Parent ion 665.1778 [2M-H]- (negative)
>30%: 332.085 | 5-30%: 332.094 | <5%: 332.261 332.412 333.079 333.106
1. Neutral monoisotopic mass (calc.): 333.0936
2. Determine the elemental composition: C19H15N3OS
3. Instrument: Bruker timsTOF Pro 2
4. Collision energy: 20 eV
5. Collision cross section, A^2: 254.4
